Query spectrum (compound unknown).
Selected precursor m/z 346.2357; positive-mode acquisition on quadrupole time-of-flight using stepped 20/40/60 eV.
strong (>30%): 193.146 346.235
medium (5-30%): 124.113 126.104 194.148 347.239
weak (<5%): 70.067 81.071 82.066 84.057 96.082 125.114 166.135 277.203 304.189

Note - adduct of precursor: [M+H]+
Neutral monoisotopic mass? 345.2277
State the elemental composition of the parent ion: C17H28N7O+
Which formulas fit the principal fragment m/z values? 304.189 C14H22N7O+; 193.146 C10H17N4+; 126.104 C6H12N3+; 124.113 C8H14N+
Any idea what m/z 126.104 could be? C6H12N3+
From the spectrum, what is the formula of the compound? C17H27N7O
Moieties: amide; tertiary amine; piperidine; pyrazole
Deduced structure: CC(C(=O)Nc1ccnn1C(C)C)N1CCCC(Cn2cncn2)C1
